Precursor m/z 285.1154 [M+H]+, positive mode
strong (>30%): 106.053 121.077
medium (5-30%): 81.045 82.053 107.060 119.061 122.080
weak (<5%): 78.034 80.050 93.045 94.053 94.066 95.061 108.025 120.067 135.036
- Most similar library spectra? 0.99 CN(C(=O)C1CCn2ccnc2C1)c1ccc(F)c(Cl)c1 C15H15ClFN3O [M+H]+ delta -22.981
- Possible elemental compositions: C15H13FN4O (+2.8 ppm), C7H20N6O2S2 (-2.8 ppm), C11H22Cl2N2O2 (+8.1 ppm); 31 CHNOPSFCl formulas within 10 ppm
- Molecular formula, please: C15H13FN4O
- Which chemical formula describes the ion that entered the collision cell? C15H14FN4O+
- Fragment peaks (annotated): 106.053 C6H6N2+, 82.053 C4H6N2+, 81.045 C4H5N2+
- Total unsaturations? 11
- Any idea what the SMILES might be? N#Cc1cc(NC(=O)C2CCn3ccnc3C2)ccc1F
- Instrument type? Bruker timsTOF Pro 2
- Collision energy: 60 eV
- Collision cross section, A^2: 171.9
